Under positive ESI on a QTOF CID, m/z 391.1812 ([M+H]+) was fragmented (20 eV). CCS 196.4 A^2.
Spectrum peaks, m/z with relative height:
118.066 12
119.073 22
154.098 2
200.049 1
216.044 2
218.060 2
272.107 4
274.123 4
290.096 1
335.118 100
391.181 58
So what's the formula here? C19H26N4O3S
Elemental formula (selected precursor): C19H27N4O3S+
Identify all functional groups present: amide; aniline nitrogen; sulfonamide; benzene ring; pyrazole
Identify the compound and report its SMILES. Cc1nn(CC(=O)NC(C)(C)C)c(C)c1S(=O)(=O)N1CCc2ccccc21
